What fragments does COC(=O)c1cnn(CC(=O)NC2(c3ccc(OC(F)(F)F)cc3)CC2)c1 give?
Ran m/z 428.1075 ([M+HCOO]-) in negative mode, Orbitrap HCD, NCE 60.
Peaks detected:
{125.035, 100} {84.990, 77} {97.040, 28} {107.025, 15} {65.998, 11} {44.998, 8} {41.998, 6} {110.012, 5} {79.030, 3} {123.020, 3} {66.022, 2} {52.019, 2} {139.051, 2}
